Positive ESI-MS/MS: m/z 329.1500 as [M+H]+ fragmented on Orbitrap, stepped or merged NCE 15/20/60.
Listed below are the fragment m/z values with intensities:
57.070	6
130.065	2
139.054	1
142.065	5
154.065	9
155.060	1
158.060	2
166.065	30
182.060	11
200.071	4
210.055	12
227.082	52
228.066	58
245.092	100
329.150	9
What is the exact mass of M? 328.1423
m/z 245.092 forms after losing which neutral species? C5H8O
Elemental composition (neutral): C18H20N2O4
What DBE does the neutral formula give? 10
Detected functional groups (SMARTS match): amide; alcohol; benzene ring; pyridine
SMILES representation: CC(C)CC(=O)n1cc(C(N)=O)c(=O)cc1C(O)c1ccccc1
